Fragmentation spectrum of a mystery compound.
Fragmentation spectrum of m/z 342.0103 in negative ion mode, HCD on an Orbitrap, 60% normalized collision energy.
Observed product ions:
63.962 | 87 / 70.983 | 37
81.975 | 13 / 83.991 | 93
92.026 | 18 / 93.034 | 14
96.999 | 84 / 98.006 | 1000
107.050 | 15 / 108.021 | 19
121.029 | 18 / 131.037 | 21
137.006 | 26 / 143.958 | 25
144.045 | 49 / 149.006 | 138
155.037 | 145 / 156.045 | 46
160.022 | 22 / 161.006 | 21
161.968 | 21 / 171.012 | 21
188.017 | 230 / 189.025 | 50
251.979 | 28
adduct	[M-H]-
formula	C13H13NO6S2
smiles	COc1cc(S(=O)(=O)Nc2ccsc2)cc(C(=O)O)c1OC
name	2,3-dimethoxy-5-[(thiophen-3-yl)sulfamoyl]benzoic acid
